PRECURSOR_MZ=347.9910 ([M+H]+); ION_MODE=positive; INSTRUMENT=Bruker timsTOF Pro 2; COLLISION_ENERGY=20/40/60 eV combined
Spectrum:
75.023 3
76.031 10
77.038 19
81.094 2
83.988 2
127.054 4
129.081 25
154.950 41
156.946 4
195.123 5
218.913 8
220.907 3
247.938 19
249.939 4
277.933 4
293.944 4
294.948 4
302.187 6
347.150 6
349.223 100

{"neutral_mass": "346.9827", "precursor_ion": "C12H15BrNO4S+", "fragments": "247.938 C7H7BrNO2S+, 154.950 C6H4Br+, 77.038 C6H5+", "diagnostic_ions": "77.038 = phenyl", "formula": "C12H14BrNO4S", "rdbe": "6", "groups": "carboxylic acid; sulfonamide; benzene ring; aryl bromide", "smiles": "O=C(O)CN(CC1CC1)S(=O)(=O)c1cccc(Br)c1"}
